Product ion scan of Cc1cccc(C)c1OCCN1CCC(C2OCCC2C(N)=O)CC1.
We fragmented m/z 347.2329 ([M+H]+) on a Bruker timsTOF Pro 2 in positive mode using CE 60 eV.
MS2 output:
77.0396 16 C6H5+
79.0554 12 C6H7+
82.0665 22 C5H8N+
84.0823 100 C5H10N+
91.0555 27 C7H7+
93.0711 8 C7H9+
94.0660 11 C6H8N+
95.0741 10 C6H9N+
96.0813 12 C6H10N+
97.0656 13 C6H9O+
105.0710 14 C8H9+
108.0818 27 C7H10N+
110.0975 8 C7H12N+
112.0767 14 C6H10NO+
114.0557 12 C5H8NO2+
124.0525 12 C7H8O2+
136.1125 12 C9H14N+
138.0556 12 C7H8NO2+
152.1072 8 C9H14NO+
154.1235 93 C9H16NO+
CCS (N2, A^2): 185.9
